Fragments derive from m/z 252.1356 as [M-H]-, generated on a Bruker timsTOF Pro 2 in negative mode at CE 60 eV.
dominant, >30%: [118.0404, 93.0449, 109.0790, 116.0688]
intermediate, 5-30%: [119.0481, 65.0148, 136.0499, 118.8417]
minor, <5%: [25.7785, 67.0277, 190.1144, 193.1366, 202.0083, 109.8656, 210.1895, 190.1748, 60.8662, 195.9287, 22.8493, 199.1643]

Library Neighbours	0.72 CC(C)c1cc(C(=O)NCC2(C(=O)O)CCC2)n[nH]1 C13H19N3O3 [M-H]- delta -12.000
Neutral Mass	253.1426
Formula	C12H19N3O3
Fragments	118.0404 C6H4N3-, 116.0688 C5H10NO2-, 93.0449 C5H5N2-
Smiles	CC(C)c1cc(C(=O)NCC(C)(C)C(=O)O)n[nH]1
